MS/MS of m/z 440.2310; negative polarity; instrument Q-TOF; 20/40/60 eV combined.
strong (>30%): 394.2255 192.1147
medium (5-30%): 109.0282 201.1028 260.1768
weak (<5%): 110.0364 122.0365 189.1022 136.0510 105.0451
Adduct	[M+HCOO]-
Neutral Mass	395.2321
Formula	C22H29N5O2
Neutral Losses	CH2O2 (formic acid from the adduct) to 394.2255
Groups	amide, pyridine, piperidine
Smiles	O=C(NCc1cccnc1)C1CCN(c2cncc(OCC3CCCC3)n2)CC1
